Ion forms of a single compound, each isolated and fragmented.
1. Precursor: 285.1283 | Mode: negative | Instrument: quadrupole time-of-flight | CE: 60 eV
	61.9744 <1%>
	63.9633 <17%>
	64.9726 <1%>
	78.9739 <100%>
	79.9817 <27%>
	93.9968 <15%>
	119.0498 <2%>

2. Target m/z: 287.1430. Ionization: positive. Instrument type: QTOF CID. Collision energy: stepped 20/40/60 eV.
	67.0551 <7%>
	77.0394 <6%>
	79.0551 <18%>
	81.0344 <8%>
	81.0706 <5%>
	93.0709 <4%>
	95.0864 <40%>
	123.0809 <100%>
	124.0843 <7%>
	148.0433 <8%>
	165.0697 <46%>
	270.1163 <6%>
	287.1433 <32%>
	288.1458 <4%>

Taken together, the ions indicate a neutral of 286.1356 from 285.1283 as [M-H]-; 286.1357 from 287.1430 as [M+H]+.
Question: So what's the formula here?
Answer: C13H22N2O3S
Question: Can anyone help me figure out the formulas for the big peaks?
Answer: from the [M-H]- precursor, 93.9968 CH4NO2S-; 79.9817 H2NO2S-; 78.9739 HNO2S-; 63.9633 O2S-
Question: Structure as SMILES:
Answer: NS(=O)(=O)CC1CCCN1C(=O)C1C2CCCCC21
